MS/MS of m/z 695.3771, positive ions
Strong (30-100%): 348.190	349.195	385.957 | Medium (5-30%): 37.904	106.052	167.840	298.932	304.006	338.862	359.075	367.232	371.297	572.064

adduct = [2M+H]+
neutral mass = 347.1858
formula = C19H21N7
smiles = CCn1cnc2c(NCc3ccc4c(c3)nc(C)n4C3CC3)ncnc21
instrument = Bruker timsTOF Pro 2
collision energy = 20/40/60 eV combined
ccs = 234.2
